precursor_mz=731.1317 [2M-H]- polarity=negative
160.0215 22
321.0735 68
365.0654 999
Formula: C16H18N2O4S2
Fragments: 321.0735 C15H17N2O2S2-
Smiles: C(C(=O)O)C1CCCN(S(=O)(=O)c2csc(-c3ccccc3)n2)C1
Name: 2-{1-[(2-phenyl-1,3-thiazol-4-yl)sulfonyl]piperidin-3-yl}acetic acid
Instrument: Bruker timsTOF Pro 2
Collision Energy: 40 eV
Ccs: 246.1
